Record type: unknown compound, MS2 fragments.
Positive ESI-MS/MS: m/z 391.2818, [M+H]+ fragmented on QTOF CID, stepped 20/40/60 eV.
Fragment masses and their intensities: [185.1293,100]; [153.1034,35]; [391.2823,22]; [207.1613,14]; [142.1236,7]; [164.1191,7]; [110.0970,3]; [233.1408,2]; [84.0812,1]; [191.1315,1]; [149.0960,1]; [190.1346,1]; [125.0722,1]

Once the [M+H]+ adduct is accounted for, M = 391.2818 - 1.0073 = 390.2745 Da.
My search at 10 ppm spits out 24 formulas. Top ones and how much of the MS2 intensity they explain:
C20H34N6O2 +0.5 ppm, 100%
C17H35FN6O3 -2.4 ppm, 99%
C18H39N4O3P -3.7 ppm, 99%
C20H39FN2O2S +7.4 ppm, 98%
C17H38N6O2S -8.1 ppm, 86%
Coverage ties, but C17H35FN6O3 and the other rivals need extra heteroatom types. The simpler C20H34N6O2 is right (+0.5 ppm; RDBE 7).
Key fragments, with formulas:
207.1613 C11H19N4+, loss of C9H16N2O2
185.1293 C9H17N2O2+, loss of C11H18N4
164.1191 C9H14N3+, loss of C11H21N3O2
153.1034 C8H13N2O+, loss of C12H22N4O
142.1236 C8H16NO+, loss of C12H19N5O
These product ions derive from COCCN1CCC(NC(=O)N2CCN(c3nccc(C(C)C)n3)CC2)CC1, molecular formula C20H34N6O2.
